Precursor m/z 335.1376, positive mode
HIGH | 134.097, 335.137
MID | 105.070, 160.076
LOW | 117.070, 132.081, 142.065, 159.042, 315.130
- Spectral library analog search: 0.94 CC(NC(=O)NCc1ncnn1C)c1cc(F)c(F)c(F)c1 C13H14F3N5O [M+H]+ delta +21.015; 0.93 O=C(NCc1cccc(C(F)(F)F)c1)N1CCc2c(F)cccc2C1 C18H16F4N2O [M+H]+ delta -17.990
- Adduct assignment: [M+H]+
- Elemental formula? C18H17F3N2O
- Major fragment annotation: 160.076 C10H10NO+; 134.097 C9H12N+; 105.070 C8H9+
- How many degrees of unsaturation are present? 10
- Which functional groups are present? urea; benzene ring; trifluoromethyl
- Assigned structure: O=C(NCc1cccc(C(F)(F)F)c1)N1CCc2ccccc2C1
- Name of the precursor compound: N-{[3-(trifluoromethyl)phenyl]methyl}-1,2,3,4-tetrahydroisoquinoline-2-carboxamide
- MS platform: Bruker timsTOF Pro 2
- Which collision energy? 20 eV
- Collision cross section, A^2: 178.3
